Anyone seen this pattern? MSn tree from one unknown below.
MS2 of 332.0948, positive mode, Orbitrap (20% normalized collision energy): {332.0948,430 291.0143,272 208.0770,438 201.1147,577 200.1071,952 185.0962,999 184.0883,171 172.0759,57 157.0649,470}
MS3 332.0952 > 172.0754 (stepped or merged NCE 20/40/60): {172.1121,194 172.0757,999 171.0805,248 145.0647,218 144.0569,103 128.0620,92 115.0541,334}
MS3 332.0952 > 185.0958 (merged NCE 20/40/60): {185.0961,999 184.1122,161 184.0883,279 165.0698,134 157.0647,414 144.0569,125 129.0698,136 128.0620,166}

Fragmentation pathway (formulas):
C17H18NO4S+ -(C6H8O3S)-> C11H10NO+
C17H18NO4S+ -(C4H5NO3S)-> C13H13O+
Precursor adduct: [M+H]+. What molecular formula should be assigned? C17H17NO4S. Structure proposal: O=S(=O)(c1ccoc1)N1CCCC2(C=Cc3ccccc3O2)C1.
